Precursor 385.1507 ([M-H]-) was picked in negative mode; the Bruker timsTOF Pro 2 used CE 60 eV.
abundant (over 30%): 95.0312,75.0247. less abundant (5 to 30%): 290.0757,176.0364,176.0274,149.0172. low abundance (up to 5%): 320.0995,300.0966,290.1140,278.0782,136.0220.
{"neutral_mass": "386.1577", "formula": "C20H23FN4OS", "smiles": "C1COCCN1Cc1nc(NCc2ccccc2F)c2c(C)c(C)sc2n1"}
